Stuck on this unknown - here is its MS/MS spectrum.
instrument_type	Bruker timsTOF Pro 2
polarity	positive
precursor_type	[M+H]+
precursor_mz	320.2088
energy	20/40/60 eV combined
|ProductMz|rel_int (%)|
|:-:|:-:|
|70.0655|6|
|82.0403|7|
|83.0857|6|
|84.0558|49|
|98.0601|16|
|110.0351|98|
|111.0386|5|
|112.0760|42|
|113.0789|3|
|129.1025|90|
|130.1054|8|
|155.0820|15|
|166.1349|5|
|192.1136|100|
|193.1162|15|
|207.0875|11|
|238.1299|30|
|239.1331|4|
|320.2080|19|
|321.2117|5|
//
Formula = C16H25N5O2
Smiles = c1cc(NC(=O)NC2CCC(=O)N(C)C2)n(C2CCCCC2)n1
